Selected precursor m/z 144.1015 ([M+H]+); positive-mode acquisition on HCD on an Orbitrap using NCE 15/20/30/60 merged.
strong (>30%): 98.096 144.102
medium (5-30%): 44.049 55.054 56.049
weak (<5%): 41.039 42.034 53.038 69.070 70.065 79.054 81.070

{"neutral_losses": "CH2O2 (formic acid (or H2O + CO)) to 98.096", "formula": "C7H13NO2", "smiles": "O=C(O)C1CCCCCN1", "name": "azepane-2-carboxylic acid"}
